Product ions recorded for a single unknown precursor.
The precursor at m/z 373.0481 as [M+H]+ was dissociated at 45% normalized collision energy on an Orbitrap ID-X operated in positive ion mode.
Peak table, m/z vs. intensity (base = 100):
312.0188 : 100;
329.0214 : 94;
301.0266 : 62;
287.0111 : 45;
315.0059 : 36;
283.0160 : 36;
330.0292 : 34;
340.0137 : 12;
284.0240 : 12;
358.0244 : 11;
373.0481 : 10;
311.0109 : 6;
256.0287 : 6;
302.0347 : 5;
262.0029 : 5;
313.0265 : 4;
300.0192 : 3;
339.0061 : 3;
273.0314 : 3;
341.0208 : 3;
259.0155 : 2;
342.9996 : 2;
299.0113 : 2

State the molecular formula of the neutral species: C19H13ClO6. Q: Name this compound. Austocystin A. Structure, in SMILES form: COc1c(Cl)ccc2oc3cc4c(c(OC)c3c(=O)c12)C1C=COC1O4. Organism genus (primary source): Aspergillus.
